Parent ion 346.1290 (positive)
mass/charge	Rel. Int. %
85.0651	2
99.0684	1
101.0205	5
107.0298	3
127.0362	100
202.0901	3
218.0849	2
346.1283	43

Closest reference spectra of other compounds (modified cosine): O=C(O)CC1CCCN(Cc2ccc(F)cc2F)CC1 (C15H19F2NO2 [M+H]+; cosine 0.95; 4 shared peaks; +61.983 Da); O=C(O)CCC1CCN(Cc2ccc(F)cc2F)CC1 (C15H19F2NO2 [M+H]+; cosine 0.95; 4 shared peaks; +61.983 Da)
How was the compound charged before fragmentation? [M+H]+
So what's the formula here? C16H21F2NO3S
Structure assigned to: 3-{[(2,3-difluorophenyl)methyl][(oxolan-2-yl)methyl]amino}-1lambda6-thiolane-1,1-dione
Best-matching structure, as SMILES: O=S1(=O)CCC(N(Cc2cccc(F)c2F)CC2CCCO2)C1
Instrument: Bruker timsTOF Pro 2
Collision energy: 20/40/60 eV combined
Collision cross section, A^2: 172.9
